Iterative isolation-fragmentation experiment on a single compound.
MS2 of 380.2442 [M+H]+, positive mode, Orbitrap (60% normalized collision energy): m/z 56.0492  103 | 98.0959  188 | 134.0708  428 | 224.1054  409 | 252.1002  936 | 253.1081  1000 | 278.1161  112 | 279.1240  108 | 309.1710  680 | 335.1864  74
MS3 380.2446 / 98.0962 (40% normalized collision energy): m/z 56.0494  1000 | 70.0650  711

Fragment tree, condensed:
C22H30N5O+, minus C16H18N4O gives C6H12N+
1. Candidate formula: C22H29N5O
2. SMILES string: CCCCOc1ccc(-c2cc3c(N4CCN(CC)CC4)nccn3n2)cc1
3. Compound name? 1-[2-(4-BUTOXYPHENYL)PYRAZOLO[1,5-A]PYRAZIN-4-YL]-4-ETHYLPIPERAZINE
